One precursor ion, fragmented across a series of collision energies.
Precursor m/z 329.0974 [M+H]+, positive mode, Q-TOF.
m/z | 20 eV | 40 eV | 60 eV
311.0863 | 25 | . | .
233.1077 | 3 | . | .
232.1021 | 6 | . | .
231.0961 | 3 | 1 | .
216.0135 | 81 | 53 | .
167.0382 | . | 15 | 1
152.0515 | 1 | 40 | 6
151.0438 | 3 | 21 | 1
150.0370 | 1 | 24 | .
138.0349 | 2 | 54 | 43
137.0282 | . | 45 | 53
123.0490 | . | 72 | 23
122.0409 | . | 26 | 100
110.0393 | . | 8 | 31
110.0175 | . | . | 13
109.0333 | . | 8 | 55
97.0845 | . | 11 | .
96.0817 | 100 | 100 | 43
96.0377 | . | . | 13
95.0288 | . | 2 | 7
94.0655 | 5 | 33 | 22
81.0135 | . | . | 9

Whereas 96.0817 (C6H10N+) is the most intense fragment under gentle conditions, 122.0409 (C7H5FN+) prevails under harsh ones.
Q: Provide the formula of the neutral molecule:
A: C14H17FN2O4S
Q: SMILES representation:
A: CS(=O)(=O)Nc1ccc(F)cc1C(=O)N1CC(O)C2(CC2)C1
Q: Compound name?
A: N-(4-fluoro-2-{7-hydroxy-5-azaspiro[2.4]heptane-5-carbonyl}phenyl)methanesulfonamide
